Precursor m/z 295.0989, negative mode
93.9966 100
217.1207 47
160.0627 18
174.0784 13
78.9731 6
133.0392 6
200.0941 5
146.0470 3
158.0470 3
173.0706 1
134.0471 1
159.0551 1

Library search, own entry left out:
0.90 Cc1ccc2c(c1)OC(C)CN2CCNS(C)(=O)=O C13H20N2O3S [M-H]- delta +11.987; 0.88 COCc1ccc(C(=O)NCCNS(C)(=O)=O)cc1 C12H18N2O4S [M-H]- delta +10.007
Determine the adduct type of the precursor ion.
[M-H]-
Neutral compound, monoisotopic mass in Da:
296.1055
Molecular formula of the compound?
C11H16N6O2S
Determine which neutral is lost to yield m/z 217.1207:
CH2O2S
IHD?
7
Detected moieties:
sulfonamide, piperazine, imidazole, pyrimidine
Output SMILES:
C1CN(S(C)(=O)=O)C(C)CN1c1ncnc2nc[nH]c12
Instrument:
Orbitrap ID-X
Energy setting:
NCE 45%
